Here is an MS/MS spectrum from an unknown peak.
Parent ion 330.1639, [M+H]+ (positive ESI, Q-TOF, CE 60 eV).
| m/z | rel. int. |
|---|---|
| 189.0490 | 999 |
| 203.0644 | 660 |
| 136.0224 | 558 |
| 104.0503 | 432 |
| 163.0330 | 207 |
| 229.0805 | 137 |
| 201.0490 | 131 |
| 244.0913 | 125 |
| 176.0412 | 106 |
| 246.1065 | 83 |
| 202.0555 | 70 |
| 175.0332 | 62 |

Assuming [M+H]+, what neutral mass results? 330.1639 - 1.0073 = 329.1566 Da.
Of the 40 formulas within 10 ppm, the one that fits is C18H23N3OS (+1.3 ppm, RDBE 9).
MS2 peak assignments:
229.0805 C13H13N2S+, loss of C5H11NO
203.0644 C11H11N2S+, loss of C7H13NO
201.0490 C11H9N2S+, loss of C7H15NO
189.0490 C10H9N2S+, loss of C8H15NO
163.0330 C8H7N2S+, loss of C10H17NO
136.0224 C7H6NS+, loss of C11H18N2O
104.0503 C7H6N+, loss of C11H18N2OS
Product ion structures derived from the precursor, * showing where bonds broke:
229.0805 *CCC(CC*)c1nc(-c2ccncc2)cs1
163.0330 *c1nc(-c2ccncc2)cs1
Conclusion: 1-{4-[4-(pyridin-4-yl)-1,3-thiazol-2-yl]piperidin-1-yl}pentan-1-one, C18H23N3OS, CCCCC(=O)N1CCC(c2nc(-c3ccncc3)cs2)CC1.
